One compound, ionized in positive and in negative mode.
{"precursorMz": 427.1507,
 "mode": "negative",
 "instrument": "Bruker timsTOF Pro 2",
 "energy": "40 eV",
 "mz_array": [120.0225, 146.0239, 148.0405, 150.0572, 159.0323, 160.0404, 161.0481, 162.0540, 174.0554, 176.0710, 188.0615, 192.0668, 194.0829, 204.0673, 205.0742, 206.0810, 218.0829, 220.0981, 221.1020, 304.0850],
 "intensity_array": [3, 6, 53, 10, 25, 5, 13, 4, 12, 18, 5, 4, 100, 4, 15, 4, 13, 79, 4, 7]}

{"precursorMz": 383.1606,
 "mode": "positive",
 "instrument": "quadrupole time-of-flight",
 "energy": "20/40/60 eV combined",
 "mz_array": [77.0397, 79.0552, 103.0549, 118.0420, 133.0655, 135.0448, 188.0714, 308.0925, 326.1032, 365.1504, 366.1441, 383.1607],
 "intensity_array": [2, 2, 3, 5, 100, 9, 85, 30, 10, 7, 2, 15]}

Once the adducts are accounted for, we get 382.1525 from 427.1507 as [M+HCOO]-; 382.1533 from 383.1606 as [M+H]+.
1. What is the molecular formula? C21H22N2O5
2. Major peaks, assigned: from the [M+H]+ precursor, 365.1504 C21H21N2O4+; 308.0925 C18H14NO4+; 188.0714 C11H10NO2+; 135.0448 C8H7O2+; 118.0420 C8H6O+
3. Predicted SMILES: C(Oc1cccc(C(=O)NCC(C)O)c1)c1ncc(-c2ccc(OC)cc2)o1
